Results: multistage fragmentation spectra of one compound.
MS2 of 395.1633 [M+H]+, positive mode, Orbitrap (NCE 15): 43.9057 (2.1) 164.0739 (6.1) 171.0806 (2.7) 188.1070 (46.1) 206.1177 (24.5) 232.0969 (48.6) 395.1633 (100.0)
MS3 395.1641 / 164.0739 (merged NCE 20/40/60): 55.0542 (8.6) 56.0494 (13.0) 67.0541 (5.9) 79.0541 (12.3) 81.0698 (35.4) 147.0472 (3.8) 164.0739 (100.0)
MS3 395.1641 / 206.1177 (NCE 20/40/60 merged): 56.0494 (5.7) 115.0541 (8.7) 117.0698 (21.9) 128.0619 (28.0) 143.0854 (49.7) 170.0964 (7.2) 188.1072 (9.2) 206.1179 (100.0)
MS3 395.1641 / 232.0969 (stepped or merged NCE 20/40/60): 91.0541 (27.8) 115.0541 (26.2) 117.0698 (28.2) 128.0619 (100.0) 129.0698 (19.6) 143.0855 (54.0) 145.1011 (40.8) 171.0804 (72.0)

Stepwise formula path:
C19H27N2O5S+, minus C13H13NO3 gives C6H14NO2S+
C19H27N2O5S+, minus C7H11NO3S gives C12H16NO2+
C19H27N2O5S+, minus C6H13NO2S gives C13H14NO3+
- What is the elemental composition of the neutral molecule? C19H26N2O5S
- Tentative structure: C1CC(c2ccccc2C(=O)O)CCN1C(=O)NCC1CCCCS1(=O)=O
